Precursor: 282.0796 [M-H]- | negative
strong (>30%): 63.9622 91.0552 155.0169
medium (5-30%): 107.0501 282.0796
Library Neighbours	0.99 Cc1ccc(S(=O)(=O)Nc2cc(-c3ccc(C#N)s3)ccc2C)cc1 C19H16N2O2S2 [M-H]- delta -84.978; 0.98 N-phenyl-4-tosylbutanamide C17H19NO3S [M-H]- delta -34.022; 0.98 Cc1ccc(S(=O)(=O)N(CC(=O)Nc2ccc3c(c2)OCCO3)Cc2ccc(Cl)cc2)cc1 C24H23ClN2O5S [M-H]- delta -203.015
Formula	C13H17NO4S
Precursor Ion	C13H16NO4S-
Smiles	Cc1ccc(S(=O)(=O)N2CCCCC2C(=O)O)cc1
Instrument	Orbitrap ID-X, MSn scans merged into one pseudo-MS2
Collision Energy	merged NCE 20/30/40/60
